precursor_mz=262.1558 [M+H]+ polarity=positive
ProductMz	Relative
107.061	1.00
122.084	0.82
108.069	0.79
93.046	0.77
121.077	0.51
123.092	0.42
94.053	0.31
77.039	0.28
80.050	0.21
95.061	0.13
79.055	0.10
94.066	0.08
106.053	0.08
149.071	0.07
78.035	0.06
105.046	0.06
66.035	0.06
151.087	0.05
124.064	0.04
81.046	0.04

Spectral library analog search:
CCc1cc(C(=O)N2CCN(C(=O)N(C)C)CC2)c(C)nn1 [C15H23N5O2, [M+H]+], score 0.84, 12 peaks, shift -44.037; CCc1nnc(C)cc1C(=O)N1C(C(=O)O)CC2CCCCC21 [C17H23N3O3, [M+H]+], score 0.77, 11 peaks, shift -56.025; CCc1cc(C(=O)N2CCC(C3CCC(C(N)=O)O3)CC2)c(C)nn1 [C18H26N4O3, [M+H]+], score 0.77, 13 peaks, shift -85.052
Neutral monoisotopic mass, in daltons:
261.1477
Assigned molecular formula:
C14H19N3O2
Fragment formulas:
123.092 C7H11N2+, 122.084 C7H10N2+, 121.077 C7H9N2+, 108.069 C6H8N2+, 107.061 C6H7N2+, 94.053 C5H6N2+, 93.046 C5H5N2+, 77.039 C6H5+
Output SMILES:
CCc1cc(C(=O)N2CC(O)C3(CC3)C2)c(C)nn1
Instrument:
Bruker timsTOF Pro 2
CE:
60 eV
CCS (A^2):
165.2
